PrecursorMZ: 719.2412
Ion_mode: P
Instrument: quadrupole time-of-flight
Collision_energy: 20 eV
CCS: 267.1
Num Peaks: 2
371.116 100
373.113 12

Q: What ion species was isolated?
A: [2M+Na]+
Q: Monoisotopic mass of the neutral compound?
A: 348.1256
Q: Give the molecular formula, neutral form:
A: C16H20N4O3S
